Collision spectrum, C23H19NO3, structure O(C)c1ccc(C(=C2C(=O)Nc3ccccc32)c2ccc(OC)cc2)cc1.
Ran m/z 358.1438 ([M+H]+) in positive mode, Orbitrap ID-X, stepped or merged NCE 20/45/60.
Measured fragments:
major, over 30% at m/z 250.087 [C16H12NO2+],207.068 [C14H9NO+],358.143 [C23H20NO3+],235.063 [C15H9NO2+],195.081 [C14H11O+].
moderate, 5 to 30% at m/z 222.092 [C15H12NO+],219.069 [C15H9NO+],179.073.
minor, up to 5% at m/z 180.057.
